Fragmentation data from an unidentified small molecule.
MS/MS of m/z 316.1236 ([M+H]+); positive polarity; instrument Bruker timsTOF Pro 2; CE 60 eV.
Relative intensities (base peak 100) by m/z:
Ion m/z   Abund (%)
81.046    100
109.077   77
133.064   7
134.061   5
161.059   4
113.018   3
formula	C15H17N5OS
smiles	CCn1ccnc1CSc1nnc(-c2ccc(OC)cc2)[nH]1
name	3-{[(1-ethyl-1H-imidazol-2-yl)methyl]sulfanyl}-5-(4-methoxyphenyl)-4H-1,2,4-triazole
